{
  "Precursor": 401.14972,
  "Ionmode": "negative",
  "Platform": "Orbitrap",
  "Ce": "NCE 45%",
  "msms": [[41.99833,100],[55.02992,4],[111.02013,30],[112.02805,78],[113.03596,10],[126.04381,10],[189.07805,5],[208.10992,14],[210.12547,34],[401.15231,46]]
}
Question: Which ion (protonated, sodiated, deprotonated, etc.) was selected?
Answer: [M-H]-
Question: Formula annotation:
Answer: C19H23ClN6O2
Question: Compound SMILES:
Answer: Cn1c(CN2CCC(C3(C)NC(=O)NC3=O)CC2)nnc1-c1ccc(Cl)cc1
